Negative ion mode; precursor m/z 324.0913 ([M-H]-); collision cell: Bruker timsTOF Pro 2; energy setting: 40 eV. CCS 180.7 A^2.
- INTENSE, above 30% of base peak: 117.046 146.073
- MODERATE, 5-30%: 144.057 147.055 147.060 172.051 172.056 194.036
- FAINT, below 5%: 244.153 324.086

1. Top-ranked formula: C18H16ClN3O
2. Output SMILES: O=C(NCc1nc2ccccc2[nH]1)C1(c2ccc(Cl)cc2)CC1
